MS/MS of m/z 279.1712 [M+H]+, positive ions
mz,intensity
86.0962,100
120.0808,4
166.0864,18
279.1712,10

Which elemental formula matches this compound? C15H22N2O3
What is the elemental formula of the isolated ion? C15H23N2O3+
Formula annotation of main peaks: 166.0864 C9H12NO2+, 120.0808 C8H10N+, 86.0962 C5H12N+
From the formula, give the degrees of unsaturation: 6
What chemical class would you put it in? Amino acids, peptides, and analogues
Assigned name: H-leu-phe-oh
SMILES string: OC(=O)C(Cc1ccccc1)NC(=O)C(N)CC(C)C
MS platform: Orbitrap ID-X
Energy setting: 15% (normalized)
